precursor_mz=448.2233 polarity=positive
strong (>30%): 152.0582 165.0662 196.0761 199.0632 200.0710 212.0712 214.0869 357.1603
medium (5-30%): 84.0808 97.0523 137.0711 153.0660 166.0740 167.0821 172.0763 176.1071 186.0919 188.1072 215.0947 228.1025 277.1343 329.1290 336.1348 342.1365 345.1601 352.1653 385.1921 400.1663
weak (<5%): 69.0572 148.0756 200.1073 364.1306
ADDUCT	[M+H]+
FORMULA	C26H29N3O4
CLASS	Organoheterocyclic compounds > Benzopyrans > 1-benzopyrans
SMILES	CC1(C)C=Cc2c(ccc3c2N=C2C3(O)CC34NC(=O)C5(CCCN5C3=O)CC4C2(C)C)O1
NAME	Taichunamide H
INSTRUMENT	Orbitrap ID-X
COLLISION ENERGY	NCE 60
